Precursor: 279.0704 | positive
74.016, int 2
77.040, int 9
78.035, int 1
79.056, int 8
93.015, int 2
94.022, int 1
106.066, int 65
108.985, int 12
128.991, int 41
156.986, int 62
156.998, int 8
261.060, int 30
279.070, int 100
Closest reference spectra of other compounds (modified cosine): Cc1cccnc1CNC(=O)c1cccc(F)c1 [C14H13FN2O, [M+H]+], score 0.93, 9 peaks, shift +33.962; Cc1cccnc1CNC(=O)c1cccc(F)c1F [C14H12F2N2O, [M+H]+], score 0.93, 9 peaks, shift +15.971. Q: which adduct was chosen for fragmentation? [M+H]+. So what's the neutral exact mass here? 278.0622. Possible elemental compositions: C12H17ClFO2P (-2.7 ppm), C14H12ClFN2O (+3.3 ppm), C9H18ClF2O3P (-6.8 ppm), C11H16ClFN2OS (-8.9 ppm); 41 CHNOPSFCl formulas within 10 ppm. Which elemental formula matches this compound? C14H12ClFN2O. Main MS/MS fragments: 261.060 C14H11ClFN2+, 156.986 C7H3ClFO+, 128.991 C6H3ClF+. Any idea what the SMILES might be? Cc1cccnc1CNC(=O)c1cc(Cl)ccc1F. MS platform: Bruker timsTOF Pro 2. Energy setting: 20/40/60 eV combined. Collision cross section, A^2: 161.5.
